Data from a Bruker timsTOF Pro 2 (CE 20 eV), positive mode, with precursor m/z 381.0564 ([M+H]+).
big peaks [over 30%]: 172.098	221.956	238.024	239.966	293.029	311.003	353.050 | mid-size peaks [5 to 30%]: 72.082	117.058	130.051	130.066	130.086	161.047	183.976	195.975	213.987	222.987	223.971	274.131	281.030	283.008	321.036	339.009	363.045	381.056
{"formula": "C15H17BrN4O3", "smiles": "CC(C)N(CCC(=O)O)C(=O)c1cn(-c2ccccc2Br)nn1"}
